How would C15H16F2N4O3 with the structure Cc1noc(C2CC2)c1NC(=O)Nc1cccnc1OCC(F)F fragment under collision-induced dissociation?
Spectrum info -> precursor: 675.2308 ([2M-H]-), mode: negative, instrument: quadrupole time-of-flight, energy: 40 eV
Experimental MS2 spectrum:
105.0462: 4 "C6H5N2-" / 133.0401: 9 "C7H5N2O-" / 153.0466: 73 "C7H6FN2O-" / 173.0052: 5 / 173.0535: 100 "C7H7F2N2O-"
